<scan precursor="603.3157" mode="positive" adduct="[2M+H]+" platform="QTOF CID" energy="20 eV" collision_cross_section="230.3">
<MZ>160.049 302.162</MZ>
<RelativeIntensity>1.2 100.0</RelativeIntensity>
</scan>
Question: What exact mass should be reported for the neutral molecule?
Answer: 301.1539
Question: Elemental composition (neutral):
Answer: C15H19N5O2
Question: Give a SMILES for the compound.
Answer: CCN1CCCN(C(=O)c2ccc3c(c2)nnn3C)CC1=O
Question: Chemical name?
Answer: 1-ethyl-4-(1-methyl-1H-1,2,3-benzotriazole-5-carbonyl)-1,4-diazepan-2-one
